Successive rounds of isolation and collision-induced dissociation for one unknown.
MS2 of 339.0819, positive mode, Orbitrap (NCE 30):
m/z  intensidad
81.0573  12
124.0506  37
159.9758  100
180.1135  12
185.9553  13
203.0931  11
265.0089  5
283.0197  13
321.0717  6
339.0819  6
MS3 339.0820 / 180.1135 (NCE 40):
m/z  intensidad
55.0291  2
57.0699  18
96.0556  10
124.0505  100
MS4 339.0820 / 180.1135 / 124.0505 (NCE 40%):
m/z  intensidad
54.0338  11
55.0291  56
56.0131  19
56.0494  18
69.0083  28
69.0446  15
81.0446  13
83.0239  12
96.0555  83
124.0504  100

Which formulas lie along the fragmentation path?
C14H20BrN4O+, minus C5H6BrN gives C9H14N3O+, minus C4H8 gives C5H6N3O+
Precursor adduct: [M+H]+. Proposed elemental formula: C14H19BrN4O. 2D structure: CCC(C)n1nc(NC(=O)c2cc(Br)cn2C)cc1C. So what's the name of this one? 4-bromo-N-[1-(butan-2-yl)-5-methyl-1H-pyrazol-3-yl]-1-methyl-1H-pyrrole-2-carboxamide.
